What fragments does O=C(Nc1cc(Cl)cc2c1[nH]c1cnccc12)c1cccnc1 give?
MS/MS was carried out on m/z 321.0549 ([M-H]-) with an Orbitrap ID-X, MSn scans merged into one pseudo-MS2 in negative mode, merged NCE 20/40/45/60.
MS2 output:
178.0409 15
199.0065 4
206.0356 10
215.0253 3
242.0119 100
321.0536 47
